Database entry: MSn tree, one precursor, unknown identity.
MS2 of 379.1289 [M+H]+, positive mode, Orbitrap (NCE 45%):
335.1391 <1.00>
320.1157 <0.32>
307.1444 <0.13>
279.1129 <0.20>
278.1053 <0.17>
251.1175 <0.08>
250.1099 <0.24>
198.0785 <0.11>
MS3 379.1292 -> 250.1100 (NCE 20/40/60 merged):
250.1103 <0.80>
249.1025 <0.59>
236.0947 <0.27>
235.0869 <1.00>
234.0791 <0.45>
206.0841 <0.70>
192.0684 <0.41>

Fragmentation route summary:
C21H19N2O5+ -(C5H5O4)-> C16H14N2O+
Which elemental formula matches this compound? C21H18N2O5
Natural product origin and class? Alkaloids / Tryptophan alkaloids / Pyrroloquinoline alkaloids
SMILES: CCC1(O)C(=O)OCc2c1cc1n(c2=O)Cc2cc3c(OC)cccc3nc2-1
What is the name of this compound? 9-Methoxycamptothecin
